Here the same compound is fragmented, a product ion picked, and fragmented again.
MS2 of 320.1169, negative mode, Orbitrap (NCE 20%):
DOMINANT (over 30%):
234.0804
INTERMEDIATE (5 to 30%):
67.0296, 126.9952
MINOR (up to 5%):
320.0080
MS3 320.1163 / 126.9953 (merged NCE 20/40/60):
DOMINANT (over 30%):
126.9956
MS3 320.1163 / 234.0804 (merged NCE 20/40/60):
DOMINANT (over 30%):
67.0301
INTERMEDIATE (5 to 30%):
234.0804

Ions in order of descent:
C16H19ClN3O2-, minus C10H15N3O gives C6H4ClO-
Question: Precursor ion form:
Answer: [M-H]-
Question: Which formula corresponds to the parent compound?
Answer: C16H20ClN3O2
Question: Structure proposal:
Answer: CC(C)(Oc1ccc(Cl)cc1)C(=O)NCCCn1ccnc1
Question: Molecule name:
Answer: 2-(4-chlorophenoxy)-N-[3-(1H-imidazol-1-yl)propyl]-2-methylpropanamide
